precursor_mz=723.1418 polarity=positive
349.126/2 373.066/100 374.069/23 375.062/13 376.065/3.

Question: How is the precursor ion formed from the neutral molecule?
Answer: [2M+Na]+
Question: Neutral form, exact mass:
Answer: 350.0759
Question: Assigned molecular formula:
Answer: C16H18N2O3S2
Question: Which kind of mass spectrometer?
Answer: Bruker timsTOF Pro 2
Question: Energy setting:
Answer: 40 eV
Question: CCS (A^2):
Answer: 252.3
